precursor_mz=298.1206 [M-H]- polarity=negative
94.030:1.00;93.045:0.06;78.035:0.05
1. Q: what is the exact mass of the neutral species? 299.1270
2. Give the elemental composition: C16H17N3O3
3. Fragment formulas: 94.030 C5H4NO-, 78.035 C5H4N-
4. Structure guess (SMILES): O=C(COc1cccnc1)NC1CCOC1c1cccnc1
5. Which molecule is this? N-[(2R,3S)-2-(pyridin-3-yl)oxolan-3-yl]-2-(pyridin-3-yloxy)acetamide
6. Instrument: Bruker timsTOF Pro 2
7. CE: 40 eV
8. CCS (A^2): 170.4
